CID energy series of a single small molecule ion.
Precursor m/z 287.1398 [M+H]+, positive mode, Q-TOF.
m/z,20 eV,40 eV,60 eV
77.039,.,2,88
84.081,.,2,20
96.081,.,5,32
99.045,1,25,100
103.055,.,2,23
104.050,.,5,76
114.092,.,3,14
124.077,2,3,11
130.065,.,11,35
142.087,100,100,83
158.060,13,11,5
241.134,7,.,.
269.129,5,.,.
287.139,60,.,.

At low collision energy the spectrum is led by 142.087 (C7H12NO2+); at high energy, 99.045 (C5H7O2+) takes over.
FRAGMENTS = 158.060 C10H8NO+, 142.087 C7H12NO2+, 130.065 C9H8N+, 124.077 C7H10NO+, 114.092 C6H12NO+, 104.050 C7H6N+, 99.045 C5H7O2+, 96.081 C6H10N+
FORMULA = C16H18N2O3
SMILES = O=C(O)C1CCCN(Cc2cc(-c3ccccc3)no2)C1
